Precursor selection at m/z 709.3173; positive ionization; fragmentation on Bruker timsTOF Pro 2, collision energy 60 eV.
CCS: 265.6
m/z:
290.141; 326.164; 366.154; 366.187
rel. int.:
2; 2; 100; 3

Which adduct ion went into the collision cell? [2M+Na]+
Empirical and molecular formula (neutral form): C17H21N5O3
Note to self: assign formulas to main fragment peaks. 366.154 C17H21N5NaO3+
Assigned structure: CNC(=O)C1(COC)CCCN1C(=O)c1cc(-n2cccn2)ccn1
